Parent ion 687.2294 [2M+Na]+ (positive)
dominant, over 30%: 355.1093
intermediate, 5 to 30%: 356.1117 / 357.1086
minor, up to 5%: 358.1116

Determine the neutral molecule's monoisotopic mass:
332.1195
Which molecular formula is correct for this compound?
C17H20N2O3S
rdbe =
9
Which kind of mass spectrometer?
Bruker timsTOF Pro 2
CE:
20 eV
CCS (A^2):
253.1
